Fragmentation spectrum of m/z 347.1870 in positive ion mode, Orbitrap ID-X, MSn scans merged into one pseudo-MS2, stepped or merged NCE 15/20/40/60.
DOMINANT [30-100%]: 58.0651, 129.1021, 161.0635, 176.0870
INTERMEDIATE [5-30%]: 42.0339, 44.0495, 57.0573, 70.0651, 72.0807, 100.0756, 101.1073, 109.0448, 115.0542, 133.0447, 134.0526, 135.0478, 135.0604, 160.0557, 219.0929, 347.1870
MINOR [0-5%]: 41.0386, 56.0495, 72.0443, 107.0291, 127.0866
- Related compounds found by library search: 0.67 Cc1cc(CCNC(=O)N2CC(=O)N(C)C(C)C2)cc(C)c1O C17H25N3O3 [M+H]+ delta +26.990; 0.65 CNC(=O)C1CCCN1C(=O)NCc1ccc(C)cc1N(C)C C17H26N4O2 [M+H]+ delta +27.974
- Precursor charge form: [M+H]+
- What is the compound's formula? C18H23FN4O2
- Hallmark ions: 109.0448 = fluorobenzyl
- Functional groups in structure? lactam; urea; benzene ring; indole; piperazine; aryl fluoride
- Putative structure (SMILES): CC1CN(C(=O)NCCc2cn(C)c3cc(F)ccc23)CC(=O)N1C
